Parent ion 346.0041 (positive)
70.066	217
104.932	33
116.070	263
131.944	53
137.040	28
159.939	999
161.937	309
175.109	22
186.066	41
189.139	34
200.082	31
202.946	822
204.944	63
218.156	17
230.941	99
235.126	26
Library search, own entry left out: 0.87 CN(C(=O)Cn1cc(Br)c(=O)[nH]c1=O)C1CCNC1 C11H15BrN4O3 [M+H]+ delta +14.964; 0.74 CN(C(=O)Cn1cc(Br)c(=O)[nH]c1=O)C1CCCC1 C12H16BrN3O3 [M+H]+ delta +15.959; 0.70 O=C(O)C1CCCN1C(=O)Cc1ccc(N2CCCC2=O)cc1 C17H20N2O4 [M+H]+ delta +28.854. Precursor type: [M+H]+. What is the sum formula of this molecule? C11H12BrN3O5. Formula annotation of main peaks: 202.946 C5H4BrN2O2+; 116.070 C5H10NO2+; 70.066 C4H8N+. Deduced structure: [nH]1c(=O)c(Br)cn(CC(=O)N2CCCC2C(=O)O)c1=O. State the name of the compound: (2R)-1-[2-(5-bromo-2,4-dioxo-1,2,3,4-tetrahydropyrimidin-1-yl)acetyl]pyrrolidine-2-carboxylic acid. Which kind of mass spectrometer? Bruker timsTOF Pro 2. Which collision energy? 40 eV. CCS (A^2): 166.9.
